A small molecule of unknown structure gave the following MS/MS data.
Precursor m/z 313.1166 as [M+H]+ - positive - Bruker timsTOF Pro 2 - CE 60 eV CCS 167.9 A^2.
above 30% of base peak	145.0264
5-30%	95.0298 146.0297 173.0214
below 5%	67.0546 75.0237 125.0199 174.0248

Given [M+H]+, one obtains M = 313.1166 - 1.0073 = 312.1093 Da.
52 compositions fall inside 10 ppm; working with C15H15F3N2O2 (+2.4 ppm; RDBE 8).
Fragment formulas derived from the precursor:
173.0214 C8H4F3O+, loss of C7H12N2O
145.0264 C7H4F3+, loss of C8H12N2O2
125.0199 C7H3F2+, loss of C8H13FN2O2
Candidate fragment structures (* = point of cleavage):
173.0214 *C(=O)c1ccccc1C(F)(F)F
145.0264 *c1ccccc1C(F)(F)F
Final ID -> O=C(NCC(=O)N1CC2(CC2)C1)c1ccccc1C(F)(F)F | C15H15F3N2O2
